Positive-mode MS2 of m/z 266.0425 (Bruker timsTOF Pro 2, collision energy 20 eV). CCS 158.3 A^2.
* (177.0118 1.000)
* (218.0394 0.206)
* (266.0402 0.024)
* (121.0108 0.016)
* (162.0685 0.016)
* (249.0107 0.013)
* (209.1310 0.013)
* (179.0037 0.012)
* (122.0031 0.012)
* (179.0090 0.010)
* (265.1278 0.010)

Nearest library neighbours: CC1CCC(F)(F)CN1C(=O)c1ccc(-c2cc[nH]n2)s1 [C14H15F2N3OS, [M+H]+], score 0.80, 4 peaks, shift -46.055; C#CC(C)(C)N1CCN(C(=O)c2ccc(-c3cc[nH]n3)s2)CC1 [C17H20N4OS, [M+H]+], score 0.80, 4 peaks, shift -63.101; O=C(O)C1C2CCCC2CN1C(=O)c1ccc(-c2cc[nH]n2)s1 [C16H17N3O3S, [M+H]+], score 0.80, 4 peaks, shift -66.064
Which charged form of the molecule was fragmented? [M+H-H2O]+
What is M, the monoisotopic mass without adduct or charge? 283.0449
Formulas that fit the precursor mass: C8H6FN7O4 (-2.6 ppm), C11H13N3O2S2 (+3.1 ppm), C13H11F2NO2S (-7.3 ppm), C5H13ClF3N5OS (-8.3 ppm); 45 CHNOPSFCl formulas within 10 ppm
Deduce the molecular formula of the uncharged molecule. C11H13N3O2S2
Count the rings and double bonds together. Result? 7
Functional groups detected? amide; thiophene; pyrazole
Suggested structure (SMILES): CS(=O)CCNC(=O)c1cc(-c2cccs2)n[nH]1
